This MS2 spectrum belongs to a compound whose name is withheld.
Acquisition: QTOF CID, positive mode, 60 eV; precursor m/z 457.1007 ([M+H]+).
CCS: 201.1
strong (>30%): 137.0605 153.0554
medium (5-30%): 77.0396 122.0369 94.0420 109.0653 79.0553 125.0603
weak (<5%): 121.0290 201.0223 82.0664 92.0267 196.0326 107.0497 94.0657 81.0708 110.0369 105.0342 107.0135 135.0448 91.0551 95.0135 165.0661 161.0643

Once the [M+H]+ adduct is accounted for, M = 457.1007 - 1.0073 = 456.0934 Da.
Taking C20H22ClFN2O5S from the 381 candidates at 10 ppm (+2.7 ppm error, RDBE 10).
Fragment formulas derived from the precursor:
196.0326 C10H8ClFN+, loss of C10H15NO5S
121.0290 C7H5O2+, loss of C13H18ClFN2O3S
109.0653 C7H9O+, loss of C13H14ClFN2O4S
107.0497 C7H7O+, loss of C13H16ClFN2O4S
82.0664 C5H8N+, loss of C15H15ClFNO5S
Fragments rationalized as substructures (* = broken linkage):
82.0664 *C1CCN(*)CC1
Answer: N-(5-chloro-2-fluorophenyl)-1-(3,4-dimethoxybenzenesulfonyl)piperidine-4-carboxamide; C20H22ClFN2O5S; COc1ccc(S(=O)(=O)N2CCC(C(=O)Nc3cc(Cl)ccc3F)CC2)cc1OC
